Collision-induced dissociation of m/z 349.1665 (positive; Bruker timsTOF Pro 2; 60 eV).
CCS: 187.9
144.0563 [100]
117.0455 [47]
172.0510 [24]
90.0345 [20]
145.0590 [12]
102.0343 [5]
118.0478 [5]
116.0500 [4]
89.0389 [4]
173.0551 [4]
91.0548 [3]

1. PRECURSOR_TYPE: [M+H]+
2. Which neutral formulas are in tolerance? C13H25F4N2O2P (+0.7 ppm), C20H20N4O2 (+1.7 ppm), C16H29Cl2F3 (-1.8 ppm), C10H21FN10OS (-3.5 ppm), C15H20F4N4O (+5.5 ppm); 64 CHNOPSFCl formulas within 10 ppm
3. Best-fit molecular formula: C20H20N4O2
4. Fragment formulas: 172.0510 C9H6N3O+; 144.0563 C8H6N3+; 116.0500 C8H6N+; 102.0343 C7H4N+; 90.0345 C6H4N+
5. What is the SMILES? O=C(c1ccc(-c2ncn[nH]2)cc1)N1CCC(CO)(c2ccccc2)C1
